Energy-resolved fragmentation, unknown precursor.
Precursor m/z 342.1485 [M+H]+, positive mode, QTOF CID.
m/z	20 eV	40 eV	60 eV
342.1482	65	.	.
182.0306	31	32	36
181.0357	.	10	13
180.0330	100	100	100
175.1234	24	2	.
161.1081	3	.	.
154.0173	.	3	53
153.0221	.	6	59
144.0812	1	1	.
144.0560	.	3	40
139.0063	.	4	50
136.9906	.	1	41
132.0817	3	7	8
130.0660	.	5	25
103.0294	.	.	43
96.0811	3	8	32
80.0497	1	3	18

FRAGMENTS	180.0330 C8H7ClN3+, 175.1234 C11H15N2+, 154.0173 C6H5ClN3+, 153.0221 C7H6ClN2+, 144.0560 C8H6N3+, 139.0063 C6H4ClN2+, 136.9906 C6H2ClN2+, 130.0660 C9H8N+
FORMULA	C18H20ClN5
SMILES	CN(CC1CCN(C)C1c1cccnc1)c1ncc(C#N)cc1Cl
